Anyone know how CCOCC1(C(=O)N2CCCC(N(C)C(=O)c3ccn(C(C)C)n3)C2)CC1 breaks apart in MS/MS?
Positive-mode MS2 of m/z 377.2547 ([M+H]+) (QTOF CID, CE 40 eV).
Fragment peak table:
81.0337   0.17 C5H5O+, 83.0492   1.00 C5H7O+, 95.0243   0.31 C4H3N2O+, 99.0440   0.08 C5H7O2+, 105.0705   0.08, 110.0604   0.15 C6H8NO+, 127.0757   0.11 C7H11O2+, 136.1132   0.07 C9H14N+, 137.0715   0.78 C7H9N2O+, 150.1034   0.10 C8H12N3+, 164.1074   0.30 C10H14NO+, 210.1504   0.11 C12H20NO2+, 216.1379   0.13, 233.1772   0.06 C13H21N4+, 331.2148   0.09 C18H27N4O2+, 377.2569   0.17 C20H33N4O3+
